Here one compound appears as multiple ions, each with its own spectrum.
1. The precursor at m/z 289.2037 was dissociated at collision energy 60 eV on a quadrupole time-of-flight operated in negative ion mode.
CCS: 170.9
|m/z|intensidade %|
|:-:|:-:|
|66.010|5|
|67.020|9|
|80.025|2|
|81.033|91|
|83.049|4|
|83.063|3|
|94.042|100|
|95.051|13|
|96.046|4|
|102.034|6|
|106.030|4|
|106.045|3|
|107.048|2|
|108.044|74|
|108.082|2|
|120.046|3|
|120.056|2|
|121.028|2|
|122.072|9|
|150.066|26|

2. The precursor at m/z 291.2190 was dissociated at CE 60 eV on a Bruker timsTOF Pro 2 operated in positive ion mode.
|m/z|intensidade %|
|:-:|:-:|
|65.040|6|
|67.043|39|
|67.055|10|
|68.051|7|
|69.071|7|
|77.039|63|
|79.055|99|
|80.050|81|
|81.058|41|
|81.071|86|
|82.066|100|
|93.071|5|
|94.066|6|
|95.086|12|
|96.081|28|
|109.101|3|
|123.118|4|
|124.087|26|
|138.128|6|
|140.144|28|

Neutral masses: 290.2110 from 289.2037 as [M-H]-, 290.2117 from 291.2190 as [M+H]+.
What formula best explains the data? C16H26N4O
Note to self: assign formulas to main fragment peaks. from the [M-H]- precursor, 150.066 C7H8N3O-; 108.044 C6H6NO-; 95.051 C6H7O-; 94.042 C4H4N3-; 81.033 C5H5O-
Molecular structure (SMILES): CC1CCC2(CCN(C(=O)CCCCc3c[nH]nn3)C2)C1
